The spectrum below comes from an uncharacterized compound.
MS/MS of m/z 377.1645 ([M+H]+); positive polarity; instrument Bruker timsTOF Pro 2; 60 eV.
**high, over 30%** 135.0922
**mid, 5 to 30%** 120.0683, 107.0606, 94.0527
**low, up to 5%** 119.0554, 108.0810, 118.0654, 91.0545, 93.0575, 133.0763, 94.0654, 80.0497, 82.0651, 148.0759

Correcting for [M+H]+, the parent compound comes out at 377.1645 - 1.0073 = 376.1572 Da.
formula_candidates=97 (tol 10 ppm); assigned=C18H24N4O3S; error=+0.8 ppm; rdbe=9
Fragment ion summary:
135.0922 C8H11N2+, loss of C10H14N2O3S
120.0683 C7H8N2+, loss of C11H17N2O3S
118.0654 C8H8N+, loss of C10H17N3O3S
108.0810 C7H10N+, loss of C11H15N3O3S
107.0606 C6H7N2+, loss of C12H18N2O3S
94.0527 C5H6N2+, loss of C13H19N2O3S
91.0545 C7H7+, loss of C11H18N4O3S; benzyl/tropylium
Best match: O=S(C)(=O)N(Cc1cccc(C(=O)NC)c1)Cc1cn2c(n1)CCCC2 [C18H24N4O3S]
